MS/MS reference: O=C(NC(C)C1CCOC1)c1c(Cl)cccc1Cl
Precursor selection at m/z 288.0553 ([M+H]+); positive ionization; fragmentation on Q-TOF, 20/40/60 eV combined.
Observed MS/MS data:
172.9566 100 C7H3Cl2O+
144.9609 24 C6H3Cl2+
288.0557 20 C13H16Cl2NO2+
108.9844 14 C6H2Cl+
189.9825 8 C7H6Cl2NO+
99.0807 3 C6H11O+
